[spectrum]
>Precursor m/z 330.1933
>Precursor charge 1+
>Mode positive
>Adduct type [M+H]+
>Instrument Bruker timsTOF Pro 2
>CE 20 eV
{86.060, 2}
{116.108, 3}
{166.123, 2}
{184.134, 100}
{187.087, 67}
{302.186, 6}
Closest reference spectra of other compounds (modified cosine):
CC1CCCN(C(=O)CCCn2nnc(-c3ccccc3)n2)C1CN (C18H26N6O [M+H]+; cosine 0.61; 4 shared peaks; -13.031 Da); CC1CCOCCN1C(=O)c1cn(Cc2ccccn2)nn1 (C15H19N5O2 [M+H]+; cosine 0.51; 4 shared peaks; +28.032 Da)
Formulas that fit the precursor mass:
C9H25ClFN9O (+1.7 ppm), C17H23N5O2 (+2.6 ppm), C17H31NOS2 (+4.0 ppm), C9H28ClN9S (-5.1 ppm); 26 CHNOPSFCl formulas within 10 ppm
Write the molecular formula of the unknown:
C17H23N5O2
Main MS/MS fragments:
184.134 C10H18NO2+, 116.108 C6H14NO+
Functional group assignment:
amide; alcohol; benzene ring
Translate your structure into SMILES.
CC(C)(O)C1CN(C(=O)CCCn2nnc(-c3ccccc3)n2)C1
